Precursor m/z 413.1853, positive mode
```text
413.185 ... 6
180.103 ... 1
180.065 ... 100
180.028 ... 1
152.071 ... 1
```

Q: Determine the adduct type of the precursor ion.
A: [M+H]+
Q: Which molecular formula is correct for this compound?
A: C18H28N4O5S
Q: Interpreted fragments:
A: 180.065 C9H10NO3+
Q: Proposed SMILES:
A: C1CCN(S(=O)(=O)N2CCCN(C(=O)COc3cn(C)c(C)cc3=O)CC2)C1
Q: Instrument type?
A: Orbitrap ID-X
Q: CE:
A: NCE 20
